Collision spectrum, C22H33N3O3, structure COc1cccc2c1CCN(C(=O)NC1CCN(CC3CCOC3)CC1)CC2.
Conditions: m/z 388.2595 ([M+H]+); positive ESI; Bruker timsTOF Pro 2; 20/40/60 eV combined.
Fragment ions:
strong (>30%): 161.0962 [C11H13O+] 211.1445 [C11H19N2O2+] 388.2612 [C22H34N3O3+]
medium (5-30%): 91.0548 [C7H7+] 98.0969 [C6H12N+] 139.0870 [C7H11N2O+] 146.0731 [C8H8N3+] 162.0929 [C10H12NO+] 178.1232 [C11H16NO+] 204.1024 [C12H14NO2+]
weak (<5%): 105.0704 [C8H9+] 121.0653 [C8H9O+] 128.0622 [C10H8+] 129.0703 [C10H9+] 131.0495 [C9H7O+] 144.0574 159.0803 [C11H11O+]
Collision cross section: 188.1
